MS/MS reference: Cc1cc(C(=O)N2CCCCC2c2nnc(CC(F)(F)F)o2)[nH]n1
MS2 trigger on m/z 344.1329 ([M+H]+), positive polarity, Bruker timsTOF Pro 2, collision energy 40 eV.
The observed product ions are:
{"mz": [109.041,84.082,192.114], "RelativeIntensity": [1.000,0.356,0.175], "ion": ["","C5H10N+",""]}
